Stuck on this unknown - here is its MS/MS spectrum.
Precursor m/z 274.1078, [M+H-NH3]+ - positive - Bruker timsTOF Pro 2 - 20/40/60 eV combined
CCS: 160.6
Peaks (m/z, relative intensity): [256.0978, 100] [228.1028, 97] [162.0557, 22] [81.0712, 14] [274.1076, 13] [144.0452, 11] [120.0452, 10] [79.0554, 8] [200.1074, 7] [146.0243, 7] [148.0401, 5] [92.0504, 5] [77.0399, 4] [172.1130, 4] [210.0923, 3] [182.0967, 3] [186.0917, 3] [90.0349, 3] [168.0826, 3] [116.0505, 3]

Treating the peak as [M+H-NH3]+ leaves a neutral of 274.1078 + 16.0193 = 290.1271 Da.
Mass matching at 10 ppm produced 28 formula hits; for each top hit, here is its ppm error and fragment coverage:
C15H18N2O4 +1.4 ppm, 94%
C9H19N6O3P +5.0 ppm, 90%
C8H15FN8O3 +6.7 ppm, 92%
Rather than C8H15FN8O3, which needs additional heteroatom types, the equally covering C15H18N2O4 is selected (+1.4 ppm, RDBE 8).
Assign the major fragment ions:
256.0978 C15H14NO3+, loss of water (H2O)
228.1028 C14H14NO2+, loss of formic acid (or H2O + CO) (CH2O2)
200.1074 C13H14NO+, loss of C2H2O3
162.0557 C9H8NO2+, loss of C6H8O2
146.0243 C8H4NO2+, loss of C7H12O2
144.0452 C9H6NO+, loss of C6H10O3
120.0452 C7H6NO+, loss of C8H10O3
81.0712 C6H9+, loss of C9H7NO4
79.0554 C6H7+, loss of C9H9NO4
Fragment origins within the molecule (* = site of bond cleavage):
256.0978 *C(=O)c1ccccc1NC(=O)CC1(C(*)=O)CCCC1
200.1074 *c1ccccc1NC(=O)CC1(*)CCCC1
162.0557 *CC(=O)Nc1ccccc1C(*)=O
146.0243 *C(=O)Nc1ccccc1C(*)=O
We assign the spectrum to 1-{[(2-carbamoylphenyl)carbamoyl]methyl}cyclopentane-1-carboxylic acid, formula C15H18N2O4, SMILES NC(=O)c1ccccc1NC(=O)CC1(C(=O)O)CCCC1.
